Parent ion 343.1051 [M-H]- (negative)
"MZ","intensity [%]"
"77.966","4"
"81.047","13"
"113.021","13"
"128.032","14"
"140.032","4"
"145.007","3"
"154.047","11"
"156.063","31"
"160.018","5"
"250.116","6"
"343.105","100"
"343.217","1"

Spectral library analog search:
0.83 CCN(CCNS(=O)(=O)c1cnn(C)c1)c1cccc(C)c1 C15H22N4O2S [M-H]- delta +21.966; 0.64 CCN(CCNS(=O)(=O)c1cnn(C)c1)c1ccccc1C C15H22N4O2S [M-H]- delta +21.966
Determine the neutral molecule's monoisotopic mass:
344.1119
What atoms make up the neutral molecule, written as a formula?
C14H18F2N4O2S
Deduced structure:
CCN(CCNS(=O)(=O)c1cnn(C)c1)c1ccc(F)c(F)c1
Which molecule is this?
N-{2-[(3,4-difluorophenyl)(ethyl)amino]ethyl}-1-methyl-1H-pyrazole-4-sulfonamide
Which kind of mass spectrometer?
Bruker timsTOF Pro 2
CE:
stepped 20/40/60 eV
Collision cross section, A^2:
179.8
